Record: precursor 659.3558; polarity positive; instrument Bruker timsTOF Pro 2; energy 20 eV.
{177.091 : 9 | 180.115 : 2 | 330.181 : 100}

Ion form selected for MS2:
[2M+H]+
Determine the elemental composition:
C18H23N3O3
Predicted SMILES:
Cc1nn(C)c(C)c1C(=O)NC(C)c1ccc2c(c1)OCCCO2
Substance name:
N-[1-(3,4-dihydro-2H-1,5-benzodioxepin-7-yl)ethyl]-1,3,5-trimethyl-1H-pyrazole-4-carboxamide
